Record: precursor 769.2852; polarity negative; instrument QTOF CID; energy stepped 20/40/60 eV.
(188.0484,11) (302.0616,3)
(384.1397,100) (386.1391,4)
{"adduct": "[2M-H]-", "neutral_mass": "385.1460", "formula": "C20H23N3O3S", "groups": "phenol; thioether; benzene ring", "smiles": "c1(SCc2cc(=O)oc3c(C)c(O)ccc23)nnc(C)n1C1CCCCC1"}
